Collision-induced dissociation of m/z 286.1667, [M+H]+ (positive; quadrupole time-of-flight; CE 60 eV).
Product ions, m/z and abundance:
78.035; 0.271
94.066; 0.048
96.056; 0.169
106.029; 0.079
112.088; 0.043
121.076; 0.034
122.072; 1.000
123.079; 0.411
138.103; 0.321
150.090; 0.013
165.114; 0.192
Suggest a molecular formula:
C15H19N5O
Write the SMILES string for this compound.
CC(C)c1nnc2n1CCN(C(=O)c1ccncc1)C2C
